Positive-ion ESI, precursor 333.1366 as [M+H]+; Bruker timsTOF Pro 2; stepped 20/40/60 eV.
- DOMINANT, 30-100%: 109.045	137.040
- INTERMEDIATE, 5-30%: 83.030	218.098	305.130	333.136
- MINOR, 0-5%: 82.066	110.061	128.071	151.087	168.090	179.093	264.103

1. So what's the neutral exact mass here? 332.1285
2. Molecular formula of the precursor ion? C16H18FN4O3+
3. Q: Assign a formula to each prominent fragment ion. 218.098 C13H13FNO+; 137.040 C8H6FO+; 109.045 C7H6F+
4. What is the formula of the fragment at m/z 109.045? C7H6F+
5. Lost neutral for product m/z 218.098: C3H5N3O2
6. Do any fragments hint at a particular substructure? 109.045 = fluorobenzyl
7. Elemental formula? C16H17FN4O3
8. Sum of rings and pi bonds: 10
9. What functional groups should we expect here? carboxylic acid, amide, benzene ring, aryl fluoride
10. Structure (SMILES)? O=C(O)C1CC(NC(=O)c2ccc(C)c(F)c2)C(n2ccnn2)C1
